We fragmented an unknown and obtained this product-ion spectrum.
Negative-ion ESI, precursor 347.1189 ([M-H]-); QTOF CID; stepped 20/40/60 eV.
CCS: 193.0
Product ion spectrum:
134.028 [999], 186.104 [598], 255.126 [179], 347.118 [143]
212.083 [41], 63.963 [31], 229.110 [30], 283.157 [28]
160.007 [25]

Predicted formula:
C16H20N4O3S
Best-matching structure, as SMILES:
Cc1ccc(-n2nc(NC(=O)N3CCS(=O)(=O)CC3)cc2C)cc1
